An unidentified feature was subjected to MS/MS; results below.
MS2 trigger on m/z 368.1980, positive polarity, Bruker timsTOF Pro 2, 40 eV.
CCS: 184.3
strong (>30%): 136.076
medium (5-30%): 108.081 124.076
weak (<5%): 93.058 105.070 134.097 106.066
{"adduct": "[M+H]+", "precursor_ion": "C21H26N3O3+", "formula": "C21H25N3O3", "groups": "amide, lactam, benzene ring, pyridine", "smiles": "Cc1cc(C)c(CNC(=O)C2CC(=O)N(CCc3ccccc3)C2)c(=O)[nH]1"}
